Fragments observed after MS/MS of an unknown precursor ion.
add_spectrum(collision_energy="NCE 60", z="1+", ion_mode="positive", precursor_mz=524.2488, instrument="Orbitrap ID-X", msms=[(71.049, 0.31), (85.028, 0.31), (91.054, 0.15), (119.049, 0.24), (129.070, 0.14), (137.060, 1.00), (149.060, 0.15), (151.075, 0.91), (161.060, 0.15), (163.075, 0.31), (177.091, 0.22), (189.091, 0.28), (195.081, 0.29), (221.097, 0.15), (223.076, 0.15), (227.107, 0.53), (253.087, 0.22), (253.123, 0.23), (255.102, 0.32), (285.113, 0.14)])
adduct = [M+NH4]+
precursor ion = C26H38NO10+
fragments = 255.102 C16H15O3+; 151.075 C9H11O2+; 137.060 C8H9O2+
formula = C26H34O10
class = 2-arylbenzofuran flavonoids
np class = Shikimates and Phenylpropanoids > Lignans
smiles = COc1cc(C2Oc3c(OC)cc(CCCO)cc3C2CO)ccc1OC1OC(C)C(O)C(O)C1O
name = Icariside E4
reported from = Acer truncatum, Acer saccharum
